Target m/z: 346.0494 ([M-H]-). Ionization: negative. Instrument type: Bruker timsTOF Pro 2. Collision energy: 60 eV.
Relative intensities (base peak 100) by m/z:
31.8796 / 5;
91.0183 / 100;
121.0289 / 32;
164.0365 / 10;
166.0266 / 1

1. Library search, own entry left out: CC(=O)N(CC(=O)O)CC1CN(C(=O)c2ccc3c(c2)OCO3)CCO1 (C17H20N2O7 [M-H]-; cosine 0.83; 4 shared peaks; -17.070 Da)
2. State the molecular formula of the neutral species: C17H14ClNO5
3. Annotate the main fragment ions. 164.0365 C8H6NO3-, 121.0289 C7H5O2-, 91.0183 C6H3O-
4. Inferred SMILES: O=C(O)CC(NC(=O)c1ccc2c(c1)OCO2)c1cccc(Cl)c1
5. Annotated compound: 3-[(1,3-dioxaindan-5-yl)formamido]-3-(3-chlorophenyl)propanoic acid
